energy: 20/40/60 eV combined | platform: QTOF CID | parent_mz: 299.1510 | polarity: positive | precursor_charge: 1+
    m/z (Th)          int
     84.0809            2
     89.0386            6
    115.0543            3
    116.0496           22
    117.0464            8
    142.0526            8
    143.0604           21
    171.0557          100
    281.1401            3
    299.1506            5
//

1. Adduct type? [M+H]+
2. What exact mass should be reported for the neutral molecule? 298.1430
3. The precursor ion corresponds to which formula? C16H19N4O2+
4. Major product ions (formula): 171.0557 C10H7N2O+, 143.0604 C9H7N2+, 116.0496 C8H6N+
5. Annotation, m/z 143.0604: C9H7N2+
6. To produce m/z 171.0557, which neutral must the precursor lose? C6H12N2O
7. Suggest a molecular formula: C16H18N4O2
8. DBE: 10
9. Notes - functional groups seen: amide; lactam; benzene ring; pyrazole
10. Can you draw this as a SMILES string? c1ccn(-c2ccc(C(=O)NC3CCCCNC3=O)cc2)n1
11. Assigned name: N-(2-oxoazepan-3-yl)-4-(1H-pyrazol-1-yl)benzamide
